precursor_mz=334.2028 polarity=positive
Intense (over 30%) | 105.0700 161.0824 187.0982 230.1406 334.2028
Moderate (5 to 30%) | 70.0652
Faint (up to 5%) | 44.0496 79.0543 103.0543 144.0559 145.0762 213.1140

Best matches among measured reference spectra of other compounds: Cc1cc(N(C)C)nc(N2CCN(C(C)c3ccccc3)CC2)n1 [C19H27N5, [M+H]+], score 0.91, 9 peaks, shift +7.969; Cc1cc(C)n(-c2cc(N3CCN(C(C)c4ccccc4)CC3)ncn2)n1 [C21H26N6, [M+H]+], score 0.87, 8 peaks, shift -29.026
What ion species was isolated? [M+H]+
Composition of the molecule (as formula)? C20H23N5
RDB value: 12
Which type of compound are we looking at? Piperazines
Structural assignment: CC(Nc1nc(N2CCNCC2)nc2ccccc12)c1ccccc1
Instrument: Orbitrap ID-X
Energy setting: NCE 20/45/60 merged
